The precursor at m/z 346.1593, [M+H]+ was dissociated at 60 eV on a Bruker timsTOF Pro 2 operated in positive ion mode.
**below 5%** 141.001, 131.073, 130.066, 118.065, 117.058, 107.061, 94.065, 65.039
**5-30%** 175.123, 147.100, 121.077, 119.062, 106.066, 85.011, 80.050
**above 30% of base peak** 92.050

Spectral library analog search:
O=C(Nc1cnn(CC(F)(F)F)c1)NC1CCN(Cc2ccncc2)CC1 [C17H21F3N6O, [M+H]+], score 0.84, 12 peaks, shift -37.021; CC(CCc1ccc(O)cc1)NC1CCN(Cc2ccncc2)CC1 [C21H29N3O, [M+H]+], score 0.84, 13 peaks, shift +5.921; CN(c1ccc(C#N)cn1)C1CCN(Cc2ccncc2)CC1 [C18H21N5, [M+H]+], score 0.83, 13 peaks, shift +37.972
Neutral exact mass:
345.1511
Candidate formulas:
C18H23N3O2S (+2.7 ppm), C12H25F2N3O4S (-3.9 ppm), C16H25FNO4P (+4.3 ppm); 59 CHNOPSFCl formulas within 10 ppm
Molecular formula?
C18H23N3O2S
Precursor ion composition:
C18H24N3O2S+
Which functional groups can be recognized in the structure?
amide, tertiary amine, thioether, pyridine, piperidine, furan
Give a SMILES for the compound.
CSc1ccc(C(=O)N(C)C2CCN(Cc3ccncc3)CC2)o1
